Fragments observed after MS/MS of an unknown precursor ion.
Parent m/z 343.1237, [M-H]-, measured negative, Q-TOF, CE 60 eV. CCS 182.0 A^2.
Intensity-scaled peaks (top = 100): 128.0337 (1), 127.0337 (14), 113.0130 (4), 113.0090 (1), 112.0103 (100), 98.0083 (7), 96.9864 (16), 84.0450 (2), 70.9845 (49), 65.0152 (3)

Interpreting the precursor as [M-H]- gives M = 343.1237 + 1.0073, i.e. 344.1310 Da.
Note: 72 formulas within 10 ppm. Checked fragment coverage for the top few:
C17H20N4O2S +0.8 ppm, 100%
C10H20N10S2 -1.2 ppm, 100%
C14H21FN4O3S -2.5 ppm, 100%
No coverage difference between C17H20N4O2S and C10H20N10S2 was observed; formula = C17H20N4O2S (+0.8 ppm, RDBE 10).
Assigned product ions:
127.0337 C5H7N2S-, loss of C12H12N2O2
112.0103 C4H4N2S-, loss of C13H15N2O2
98.0083 C4H4NS-, loss of C13H15N3O2
Fragmentation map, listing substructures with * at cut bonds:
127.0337 *c1c(C)nsc1NC
98.0083 *c1snc(C)c1*
Result: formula C17H20N4O2S, SMILES CNc1snc(C)c1C(=O)NCc1cccc(N2CCCC2=O)c1
